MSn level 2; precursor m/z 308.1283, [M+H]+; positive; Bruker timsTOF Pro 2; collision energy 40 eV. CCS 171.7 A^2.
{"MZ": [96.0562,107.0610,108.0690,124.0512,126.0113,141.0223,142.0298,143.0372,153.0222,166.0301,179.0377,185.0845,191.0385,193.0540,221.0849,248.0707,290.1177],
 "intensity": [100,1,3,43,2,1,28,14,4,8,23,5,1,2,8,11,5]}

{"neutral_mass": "307.1200", "fragments": "248.0707 C11H11ClN5+, 221.0849 C12H14ClN2+, 185.0845 C9H14ClN2+, 179.0377 C9H8ClN2+, 143.0372 C6H8ClN2+, 142.0298 C9H4NO+, 124.0512 C5H6N3O+, 96.0562 C4H6N3+", "formula": "C14H18ClN5O", "smiles": "C(CC(=O)Nc1cc(Cl)ccc1NCCC)c1nnc[nH]1"}
